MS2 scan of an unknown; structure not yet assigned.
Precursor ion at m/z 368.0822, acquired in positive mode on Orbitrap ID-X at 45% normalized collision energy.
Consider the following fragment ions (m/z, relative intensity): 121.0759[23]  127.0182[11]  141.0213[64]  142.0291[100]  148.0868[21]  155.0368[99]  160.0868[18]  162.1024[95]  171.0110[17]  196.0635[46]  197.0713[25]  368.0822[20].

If [M+H]+ is correct, the neutral compound is 368.0822 - 1.0073 = 367.0749 Da.
Elemental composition C16H18ClN3O3S (-2.2 ppm, RDBE 9), picked from 69 formulas within 5 ppm.
Fragment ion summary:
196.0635 C9H11ClN3+, loss of C7H8O3S
162.1024 C9H12N3+, loss of C7H7ClO3S
155.0368 C7H8ClN2+, loss of C9H11NO3S
141.0213 C6H6ClN2+, loss of C10H13NO3S
121.0759 C7H9N2+, loss of C9H10ClNO3S
Candidate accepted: COc1ccc(S(=O)(=O)N2CCN(c3ccncc3Cl)CC2)cc1, C16H18ClN3O3S.
